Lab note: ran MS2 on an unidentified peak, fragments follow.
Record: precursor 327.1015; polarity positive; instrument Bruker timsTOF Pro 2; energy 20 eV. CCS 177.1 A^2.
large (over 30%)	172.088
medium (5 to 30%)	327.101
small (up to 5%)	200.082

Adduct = [M+H]+
Neutral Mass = 326.0934
Fragments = 172.088 C10H10N3+
Formula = C17H15ClN4O
Smiles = n1cccn1-c1ccccc1NCC(=O)Nc1cccc(Cl)c1
